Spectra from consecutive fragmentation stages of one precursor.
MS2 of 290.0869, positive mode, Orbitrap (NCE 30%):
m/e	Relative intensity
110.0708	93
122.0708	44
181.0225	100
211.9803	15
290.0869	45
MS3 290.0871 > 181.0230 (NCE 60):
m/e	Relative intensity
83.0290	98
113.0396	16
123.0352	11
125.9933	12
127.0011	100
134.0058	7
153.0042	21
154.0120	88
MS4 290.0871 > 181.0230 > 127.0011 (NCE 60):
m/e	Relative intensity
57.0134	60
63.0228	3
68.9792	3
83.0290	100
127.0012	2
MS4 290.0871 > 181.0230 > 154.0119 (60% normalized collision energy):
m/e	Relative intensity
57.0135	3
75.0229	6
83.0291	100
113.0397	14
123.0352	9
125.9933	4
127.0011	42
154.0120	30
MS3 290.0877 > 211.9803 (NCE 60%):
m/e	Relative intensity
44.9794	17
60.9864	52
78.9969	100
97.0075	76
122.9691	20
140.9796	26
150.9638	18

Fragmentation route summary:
C13H13FN5S+ -(C5H7N3)-> C8H6FN2S+ -(C2H2N2)-> C6H4FS+
C13H13FN5S+ -(C5H7N3)-> C8H6FN2S+ -(CHN)-> C7H5FNS+
Question: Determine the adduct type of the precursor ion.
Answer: [M+H]+
Question: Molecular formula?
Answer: C13H12FN5S
Question: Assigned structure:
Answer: Cc1nc(C2CN(c3nc4cccc(F)c4s3)C2)n[nH]1
